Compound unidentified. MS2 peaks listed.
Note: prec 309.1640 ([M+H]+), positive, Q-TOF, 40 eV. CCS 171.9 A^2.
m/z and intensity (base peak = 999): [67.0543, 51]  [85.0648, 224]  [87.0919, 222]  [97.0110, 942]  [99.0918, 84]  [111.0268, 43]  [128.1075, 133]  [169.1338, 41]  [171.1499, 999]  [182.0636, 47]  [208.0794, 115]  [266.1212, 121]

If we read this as [M+H]+, the neutral should be 309.1640 - 1.0073 = 308.1567 Da.
26 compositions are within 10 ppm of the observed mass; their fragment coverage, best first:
C16H24N2O2S +2.8 ppm, 100%
C9H21FN8OS +7.8 ppm, 100%
C13H25FN2O3S -0.9 ppm, 91%
C13H22F2N2O4 +6.4 ppm, 67%
C12H24N2O7 -5.3 ppm, 58%
Equal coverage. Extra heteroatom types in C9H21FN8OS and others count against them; C16H24N2O2S stands (+2.8 ppm, RDBE 6).
Fragment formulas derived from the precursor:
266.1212 C14H20NO2S+, loss of C2H5N
208.0794 C11H14NOS+, loss of C5H11NO
171.1499 C9H19N2O+, loss of C7H6OS
128.1075 C7H14NO+, loss of C9H11NOS
97.0110 C5H5S+, loss of C11H20N2O2
87.0919 C4H11N2+, loss of C12H14O2S
85.0648 C5H9O+, loss of C11H16N2OS
The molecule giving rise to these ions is O=C(CCc1cccs1)N1CCN(CC2CCCO2)CC1 (C16H24N2O2S).
